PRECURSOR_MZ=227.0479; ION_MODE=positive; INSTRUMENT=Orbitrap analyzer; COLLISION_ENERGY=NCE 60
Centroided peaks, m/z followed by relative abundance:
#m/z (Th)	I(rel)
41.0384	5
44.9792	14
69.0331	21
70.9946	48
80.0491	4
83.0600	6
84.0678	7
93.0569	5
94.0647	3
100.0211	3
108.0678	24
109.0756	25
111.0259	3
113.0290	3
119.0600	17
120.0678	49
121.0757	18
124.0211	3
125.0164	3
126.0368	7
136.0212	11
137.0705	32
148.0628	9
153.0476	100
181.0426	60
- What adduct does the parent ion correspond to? [M+H]+
- Formula: C9H10N2O3S
- Functional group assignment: carboxylic acid; lactam; thiazole
- Structure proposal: O=C(O)Cc1csc(N2CCCC2=O)n1
